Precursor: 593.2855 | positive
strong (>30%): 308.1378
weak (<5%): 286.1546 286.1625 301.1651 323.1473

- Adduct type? [2M+Na]+
- What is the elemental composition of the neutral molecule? C16H19N3O2
- Main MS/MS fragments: 308.1378 C16H19N3NaO2+
- Instrument: Bruker timsTOF Pro 2
- CE: 20 eV
- Collision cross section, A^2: 287.7
